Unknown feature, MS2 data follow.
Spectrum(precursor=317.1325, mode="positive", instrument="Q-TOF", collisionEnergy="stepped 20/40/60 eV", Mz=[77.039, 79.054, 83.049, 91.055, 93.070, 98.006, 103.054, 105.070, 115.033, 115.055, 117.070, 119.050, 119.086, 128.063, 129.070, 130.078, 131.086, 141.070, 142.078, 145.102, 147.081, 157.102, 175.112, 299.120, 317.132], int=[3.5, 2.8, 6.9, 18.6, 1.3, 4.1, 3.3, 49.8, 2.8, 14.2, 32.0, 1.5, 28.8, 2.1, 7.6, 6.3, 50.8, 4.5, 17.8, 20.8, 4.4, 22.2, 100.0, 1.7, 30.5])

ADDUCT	[M+H]+
FORMULA	C17H20N2O2S
GROUPS	amide; benzene ring; thiazole
SMILES	Cc1ccccc1C1(C(=O)NCc2nccs2)CCOCC1
